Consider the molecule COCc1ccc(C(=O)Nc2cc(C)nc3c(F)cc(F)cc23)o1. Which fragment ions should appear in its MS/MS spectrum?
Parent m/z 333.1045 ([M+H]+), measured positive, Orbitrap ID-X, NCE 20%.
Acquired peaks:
>30%:
196.0570 333.1047 [C17H15F2N2O3+]
<5%:
139.0392 [C7H7O3+] 273.0836 [C15H11F2N2O+] 301.0786 [C16H11F2N2O2+]
